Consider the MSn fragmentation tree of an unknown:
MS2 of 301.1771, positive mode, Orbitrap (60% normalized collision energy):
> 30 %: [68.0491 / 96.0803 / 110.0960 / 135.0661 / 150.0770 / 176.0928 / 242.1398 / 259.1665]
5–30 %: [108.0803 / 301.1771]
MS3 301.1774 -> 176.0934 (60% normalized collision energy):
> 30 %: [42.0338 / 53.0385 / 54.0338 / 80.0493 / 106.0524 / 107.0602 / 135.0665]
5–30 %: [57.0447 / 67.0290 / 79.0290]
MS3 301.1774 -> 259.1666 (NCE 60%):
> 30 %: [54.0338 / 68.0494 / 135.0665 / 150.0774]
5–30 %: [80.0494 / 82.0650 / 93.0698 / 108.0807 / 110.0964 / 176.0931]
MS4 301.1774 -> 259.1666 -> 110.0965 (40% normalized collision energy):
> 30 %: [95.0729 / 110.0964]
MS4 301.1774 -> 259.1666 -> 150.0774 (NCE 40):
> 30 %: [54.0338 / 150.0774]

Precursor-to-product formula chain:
C15H21N6O+ -(C7H11NO)-> C8H10N5+
C15H21N6O+ -(C2H2O)-> C13H19N6+ -(C6H7N5)-> C7H12N+
C15H21N6O+ -(C2H2O)-> C13H19N6+ -(C7H11N)-> C6H8N5+
- Anyone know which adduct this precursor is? [M+H]+
- Formula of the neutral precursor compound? C15H20N6O
- Annotation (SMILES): C12CC(C)N(c3ccc4nnc(C)n4n3)C1CN(C(C)=O)C2
